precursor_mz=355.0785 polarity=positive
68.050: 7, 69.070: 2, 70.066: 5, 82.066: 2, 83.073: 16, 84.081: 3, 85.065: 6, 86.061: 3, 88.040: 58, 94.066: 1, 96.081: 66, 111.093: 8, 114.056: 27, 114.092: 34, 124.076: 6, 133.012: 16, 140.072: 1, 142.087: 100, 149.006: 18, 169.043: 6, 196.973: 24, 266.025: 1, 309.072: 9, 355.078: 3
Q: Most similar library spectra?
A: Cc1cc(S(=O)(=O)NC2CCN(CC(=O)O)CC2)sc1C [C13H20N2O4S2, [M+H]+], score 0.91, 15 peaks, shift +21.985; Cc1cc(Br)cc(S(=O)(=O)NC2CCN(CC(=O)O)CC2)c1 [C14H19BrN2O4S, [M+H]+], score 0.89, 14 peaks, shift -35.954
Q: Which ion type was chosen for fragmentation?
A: [M+H]+
Q: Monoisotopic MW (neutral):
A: 354.0708
Q: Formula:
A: C15H18N2O4S2
Q: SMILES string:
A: O=C(O)CN1CCC(NS(=O)(=O)c2csc3ccccc23)CC1
Q: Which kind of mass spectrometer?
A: Bruker timsTOF Pro 2
Q: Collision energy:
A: 40 eV
Q: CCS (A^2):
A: 179.0
